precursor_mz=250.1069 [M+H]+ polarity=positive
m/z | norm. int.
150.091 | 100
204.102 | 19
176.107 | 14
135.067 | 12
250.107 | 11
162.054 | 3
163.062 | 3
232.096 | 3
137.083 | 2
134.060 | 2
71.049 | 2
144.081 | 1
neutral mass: 249.1001
candidate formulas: C11H17F2NOS (-1.1 ppm), C8H16ClN5O2 (+1.5 ppm), C13H15NO4 (-1.9 ppm), C8H15F4NO3 (+3.3 ppm), C14H16FNS (+3.5 ppm); 6 CHNOPSFCl formulas within 5 ppm
formula: C13H15NO4
groups: carboxylic acid, lactam, methoxy, benzene ring
smiles: COc1ccc(C)cc1N1CC(C(=O)O)CC1=O
name: 1-(2-methoxy-5-methylphenyl)-5-oxopyrrolidine-3-carboxylic acid
instrument: Orbitrap ID-X
collision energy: NCE 30%
